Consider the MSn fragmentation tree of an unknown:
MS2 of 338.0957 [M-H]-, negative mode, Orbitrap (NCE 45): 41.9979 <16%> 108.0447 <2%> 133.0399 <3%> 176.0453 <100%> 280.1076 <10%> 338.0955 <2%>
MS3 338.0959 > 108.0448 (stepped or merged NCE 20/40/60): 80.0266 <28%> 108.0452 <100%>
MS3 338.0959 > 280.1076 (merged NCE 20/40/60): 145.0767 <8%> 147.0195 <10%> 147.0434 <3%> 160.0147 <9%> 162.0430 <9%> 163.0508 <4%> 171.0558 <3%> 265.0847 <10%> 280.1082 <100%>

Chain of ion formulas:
C18H16N3O2S- -(C12H10N2OS)-> C6H6NO-
C18H16N3O2S- -(C2H2S)-> C16H14N3O2-
Molecular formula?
C18H17N3O2S
Can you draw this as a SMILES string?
Cc1ccc(-c2nc(NC(=O)c3ccc(=O)n(C)c3)sc2C)cc1
